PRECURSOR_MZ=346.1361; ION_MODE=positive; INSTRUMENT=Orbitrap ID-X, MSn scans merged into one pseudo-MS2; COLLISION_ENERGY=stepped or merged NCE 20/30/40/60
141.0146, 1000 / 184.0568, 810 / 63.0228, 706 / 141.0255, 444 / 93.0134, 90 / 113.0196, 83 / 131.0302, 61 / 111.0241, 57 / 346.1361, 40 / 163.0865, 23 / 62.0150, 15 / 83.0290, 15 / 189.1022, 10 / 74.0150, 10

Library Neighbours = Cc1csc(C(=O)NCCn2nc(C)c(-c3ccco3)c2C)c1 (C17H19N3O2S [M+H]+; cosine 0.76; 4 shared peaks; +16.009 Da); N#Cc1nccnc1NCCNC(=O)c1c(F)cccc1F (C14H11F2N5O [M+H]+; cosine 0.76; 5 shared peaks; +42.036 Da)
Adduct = [M+H]+
Neutral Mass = 345.1289
Formula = C18H17F2N3O2
Fragments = 184.0568 C9H8F2NO+; 141.0146 C7H3F2O+; 93.0134 C6H2F+
Smiles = Cc1nn(CCNC(=O)c2c(F)cccc2F)c(C)c1-c1ccco1
